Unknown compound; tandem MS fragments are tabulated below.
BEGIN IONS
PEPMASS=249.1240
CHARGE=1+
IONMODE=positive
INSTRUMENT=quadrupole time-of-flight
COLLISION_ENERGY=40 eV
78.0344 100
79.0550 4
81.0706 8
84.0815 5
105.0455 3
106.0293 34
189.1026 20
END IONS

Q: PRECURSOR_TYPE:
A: [M+H]+
Q: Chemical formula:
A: C13H16N2O3
Q: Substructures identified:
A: carboxylic acid, amide, pyridine, piperidine
Q: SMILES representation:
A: O=C(O)CC1CCCCN1C(=O)c1ccccn1
Q: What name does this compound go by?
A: 2-[1-(pyridine-2-carbonyl)piperidin-2-yl]acetic acid
